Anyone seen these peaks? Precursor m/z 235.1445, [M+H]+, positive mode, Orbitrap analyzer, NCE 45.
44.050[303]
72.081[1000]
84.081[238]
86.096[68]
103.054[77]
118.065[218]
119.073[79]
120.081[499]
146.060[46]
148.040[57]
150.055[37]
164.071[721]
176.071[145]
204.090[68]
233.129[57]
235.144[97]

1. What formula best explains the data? C13H18N2O2
2. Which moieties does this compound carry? carboxylic acid, tertiary amine, aniline nitrogen, benzene ring, piperazine
3. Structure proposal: CCN1CCN(c2ccc(C(=O)O)cc2)CC1
4. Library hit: 4-(4-ETHYLPIPERAZIN-1-YL)BENZOIC ACID
